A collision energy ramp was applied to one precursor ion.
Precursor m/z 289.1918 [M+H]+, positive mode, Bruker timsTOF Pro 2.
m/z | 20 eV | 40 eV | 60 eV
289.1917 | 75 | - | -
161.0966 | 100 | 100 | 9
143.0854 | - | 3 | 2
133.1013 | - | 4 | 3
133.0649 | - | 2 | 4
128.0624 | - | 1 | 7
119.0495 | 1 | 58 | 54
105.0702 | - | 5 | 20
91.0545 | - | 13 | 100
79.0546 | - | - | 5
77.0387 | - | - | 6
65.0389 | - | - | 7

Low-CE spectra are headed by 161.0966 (C11H13O+); high-CE spectra are headed by 91.0545 (C7H7+).
- Molecular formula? C17H24N2O2
- Compound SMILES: CC1(C)Cc2cccc(CN3CCCC(C(N)=O)C3)c2O1
